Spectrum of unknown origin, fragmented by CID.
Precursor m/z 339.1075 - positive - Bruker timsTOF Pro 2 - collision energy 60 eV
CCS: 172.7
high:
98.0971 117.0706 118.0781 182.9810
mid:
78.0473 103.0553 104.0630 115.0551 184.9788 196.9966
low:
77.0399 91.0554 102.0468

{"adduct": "[M+H]+", "formula": "C16H23BrN2O", "smiles": "Cc1cc(CCC(=O)N2CCC(N)CC2C)ccc1Br"}
